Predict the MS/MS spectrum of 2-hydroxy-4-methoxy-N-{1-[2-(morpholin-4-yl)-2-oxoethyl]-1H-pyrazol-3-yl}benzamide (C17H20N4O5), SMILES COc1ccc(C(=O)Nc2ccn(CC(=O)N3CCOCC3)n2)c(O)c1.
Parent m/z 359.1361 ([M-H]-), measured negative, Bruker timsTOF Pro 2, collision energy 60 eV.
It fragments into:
strong (>30%): 81.034 [C5H5O-] 91.019 [C6H3O-] 94.041 [C4H4N3-] 108.022 [C4H2N3O-] 135.008 [C7H3O3-] 215.034
medium (5-30%): 107.014 [C6H3O2-] 121.029 [C7H5O2-] 122.036 [C5H4N3O-] 133.016 145.040 [C8H5N2O-] 148.040 [C8H6NO2-] 151.028 170.036 [C9H4N3O-] 188.046 [C9H6N3O2-] 230.058 [C11H8N3O3-]
